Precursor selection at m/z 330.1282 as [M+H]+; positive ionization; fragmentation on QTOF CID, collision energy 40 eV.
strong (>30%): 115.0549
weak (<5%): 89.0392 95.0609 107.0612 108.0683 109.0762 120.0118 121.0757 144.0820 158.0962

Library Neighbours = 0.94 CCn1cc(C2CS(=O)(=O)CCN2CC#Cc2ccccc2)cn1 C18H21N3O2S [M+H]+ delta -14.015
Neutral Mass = 329.1198
Candidate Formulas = C17H19N3O2S (+3.4 ppm), C16H21ClFNO3 (+4.6 ppm), C10H22ClFN5O2P (+7.8 ppm); 52 CHNOPSFCl formulas within 10 ppm
Formula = C17H19N3O2S
Fragments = 115.0549 C9H7+, 108.0683 C6H8N2+, 107.0612 C6H7N2+
Rdbe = 10
Smiles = C(C#Cc1ccccc1)N1CCS(=O)(=O)CC1c1cnn(C)c1
Name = 3-(1-methyl-1H-pyrazol-4-yl)-4-(3-phenylprop-2-yn-1-yl)-1lambda6-thiomorpholine-1,1-dione
